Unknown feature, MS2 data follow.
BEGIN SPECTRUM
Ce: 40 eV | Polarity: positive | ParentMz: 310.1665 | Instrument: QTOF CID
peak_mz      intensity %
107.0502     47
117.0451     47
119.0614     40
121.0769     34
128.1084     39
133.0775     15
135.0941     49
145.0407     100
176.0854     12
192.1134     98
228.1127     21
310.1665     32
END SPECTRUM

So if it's [M+H]+, the molecule itself is 310.1665 - 1.0073 = 309.1592 Da.
Formula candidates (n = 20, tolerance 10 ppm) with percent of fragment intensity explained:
C17H19N5O +0.9 ppm, 98%
C14H20FN5O2 -2.8 ppm, 96%
C15H24N3O2P -4.5 ppm, 96%
C16H24ClN3O -5.1 ppm, 76%
Fragment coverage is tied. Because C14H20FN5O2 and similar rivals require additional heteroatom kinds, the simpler C17H19N5O is chosen (+0.9 ppm; RDBE 11).
Annotated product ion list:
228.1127 C13H14N3O+, loss of C4H6N2
192.1134 C10H14N3O+, loss of C7H6N2
145.0407 C8H5N2O+, loss of C9H15N3
135.0941 C8H11N2+, loss of C9H9N3O
128.1084 C7H14NO+, loss of C10H6N4
121.0769 C7H9N2+, loss of C10H11N3O
119.0614 C7H7N2+, loss of C10H13N3O
117.0451 C7H5N2+, loss of C10H15N3O
107.0502 C7H7O+, loss of C10H13N5
Possible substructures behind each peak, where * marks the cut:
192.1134 *C(=O)N(C)CC1CCn2ccnc2C1
145.0407 *C(=O)c1cccc2nccn12
135.0941 *CC1CCn2ccnc2C1
121.0769 *C1CCn2ccnc2C1
The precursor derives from N-({5H,6H,7H,8H-imidazo[1,2-a]pyridin-7-yl}methyl)-N-methylimidazo[1,2-a]pyridine-5-carboxamide (C17H19N5O), SMILES CN(CC1CCn2ccnc2C1)C(=O)c1cccc2nccn12.
